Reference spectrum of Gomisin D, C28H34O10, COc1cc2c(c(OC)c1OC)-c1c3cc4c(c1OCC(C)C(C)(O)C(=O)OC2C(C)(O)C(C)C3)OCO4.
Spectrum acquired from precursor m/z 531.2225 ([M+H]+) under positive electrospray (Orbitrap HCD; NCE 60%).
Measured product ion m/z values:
strong (>30%): 326.117 [C19H18O5+] 337.109 341.105
medium (5-30%): 85.065 [C5H9O+] 145.028 285.078 295.100 307.099 311.095 321.115 328.097 [C18H16O6+] 352.132 [C21H20O5+]
